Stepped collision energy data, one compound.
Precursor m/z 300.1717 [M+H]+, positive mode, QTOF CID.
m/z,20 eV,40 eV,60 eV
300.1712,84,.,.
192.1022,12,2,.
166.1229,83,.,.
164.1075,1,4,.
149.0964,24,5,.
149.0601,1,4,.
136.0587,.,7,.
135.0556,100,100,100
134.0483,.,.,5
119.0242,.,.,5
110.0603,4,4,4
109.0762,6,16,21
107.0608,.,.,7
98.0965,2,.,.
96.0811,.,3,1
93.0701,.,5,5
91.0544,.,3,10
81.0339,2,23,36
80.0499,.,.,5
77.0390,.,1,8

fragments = 192.1022 C11H14NO2+, 166.1229 C10H16NO+, 149.0964 C10H13O+, 135.0556 C7H7N2O+, 109.0762 C6H9N2+, 91.0544 C7H7+, 81.0339 C5H5O+
formula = C17H21N3O2
smiles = Cc1cnccc1NC(=O)N1CCC(C)CC1c1ccco1
